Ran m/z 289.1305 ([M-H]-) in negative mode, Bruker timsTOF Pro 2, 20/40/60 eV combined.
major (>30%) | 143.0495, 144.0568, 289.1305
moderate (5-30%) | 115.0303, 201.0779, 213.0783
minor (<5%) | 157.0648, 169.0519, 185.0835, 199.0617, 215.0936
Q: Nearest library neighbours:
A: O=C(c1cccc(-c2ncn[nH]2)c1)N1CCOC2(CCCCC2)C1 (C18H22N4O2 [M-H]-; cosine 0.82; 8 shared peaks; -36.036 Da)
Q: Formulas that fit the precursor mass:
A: C14H18N4O3 (-0.4 ppm), C10H22F3N2O2P (+2.3 ppm), C9H19ClN8O (+2.6 ppm), C9H21F3N4OS (-3.6 ppm), C14H18F4N2 (-9.8 ppm); 20 CHNOPSFCl formulas within 10 ppm
Q: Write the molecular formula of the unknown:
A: C14H18N4O3
Q: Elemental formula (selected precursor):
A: C14H17N4O3-
Q: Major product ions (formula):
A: 213.0783 C11H9N4O-; 201.0779 C10H9N4O-; 144.0568 C8H6N3-
Q: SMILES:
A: CN(CC(O)COC)C(=O)c1ccc(-c2ncn[nH]2)cc1
